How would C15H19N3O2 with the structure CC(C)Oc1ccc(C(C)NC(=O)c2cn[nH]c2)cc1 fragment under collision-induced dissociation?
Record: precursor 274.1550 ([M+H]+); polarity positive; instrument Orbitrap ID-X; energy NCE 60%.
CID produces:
strong (>30%): 93.0695 [C7H9+] 121.0644 [C8H9O+]
medium (5-30%): 91.0538 [C7H7+] 95.0236 [C4H3N2O+] 95.0487 [C6H7O+] 103.0538 [C8H7+]
weak (<5%): 105.0443
